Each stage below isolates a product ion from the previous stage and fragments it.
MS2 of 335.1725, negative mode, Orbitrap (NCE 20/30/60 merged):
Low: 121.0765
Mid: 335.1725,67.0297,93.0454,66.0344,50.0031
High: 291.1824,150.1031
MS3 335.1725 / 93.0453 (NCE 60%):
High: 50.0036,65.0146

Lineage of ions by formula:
C16H23N4O4-, minus C11H18N2O4 gives C5H5N2-
What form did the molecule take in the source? [M-H]-
Deduce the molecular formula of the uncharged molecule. C16H24N4O4
SMILES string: CC1CN(C(=O)N2CCC(n3ccc(C(=O)O)n3)CC2)CC(C)O1
Compound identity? 1-{1-[(2R,6S)-2,6-dimethylmorpholine-4-carbonyl]piperidin-4-yl}-1H-pyrazole-3-carboxylic acid
